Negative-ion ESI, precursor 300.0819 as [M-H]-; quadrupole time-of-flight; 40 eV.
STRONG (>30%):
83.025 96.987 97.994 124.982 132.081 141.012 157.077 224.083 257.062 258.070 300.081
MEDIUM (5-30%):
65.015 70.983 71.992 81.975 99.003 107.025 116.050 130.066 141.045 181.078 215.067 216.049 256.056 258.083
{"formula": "C15H15N3O2S", "smiles": "CC(=O)Nc1nc(C(=O)N2c3ccccc3CC2C)cs1"}
